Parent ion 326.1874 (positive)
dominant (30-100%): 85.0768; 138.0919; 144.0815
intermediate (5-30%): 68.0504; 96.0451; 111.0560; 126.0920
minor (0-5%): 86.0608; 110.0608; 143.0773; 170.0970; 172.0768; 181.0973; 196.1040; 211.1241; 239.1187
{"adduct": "[M+H]+", "formula": "C19H23N3O2", "groups": "amide; benzene ring; indole", "smiles": "n1c(CCC)oc(CNC(=O)Cc2c[nH]c3c(C)cccc23)c1C", "instrument": "Bruker timsTOF Pro 2", "collision_energy": "40 eV", "ccs": "174.5"}
